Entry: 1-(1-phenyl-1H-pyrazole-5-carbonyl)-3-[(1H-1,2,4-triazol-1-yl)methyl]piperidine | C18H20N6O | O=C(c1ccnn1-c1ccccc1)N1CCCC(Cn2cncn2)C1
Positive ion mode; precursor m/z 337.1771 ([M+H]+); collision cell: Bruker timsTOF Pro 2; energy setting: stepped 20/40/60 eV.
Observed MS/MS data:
77.0388, 3 (C6H5+);
89.0389, 6;
116.0503, 19;
130.0294, 3;
142.0534, 5 (C9H6N2+);
143.0604, 3 (C9H7N2+);
144.0453, 5;
145.0414, 5 (C8H5N2O+);
153.0455, 2 (C10H5N2+);
171.0561, 100 (C10H7N2O+);
193.1091, 6 (C9H13N4O+);
268.1449, 19 (C16H18N3O+);
337.1776, 38 (C18H21N6O+)
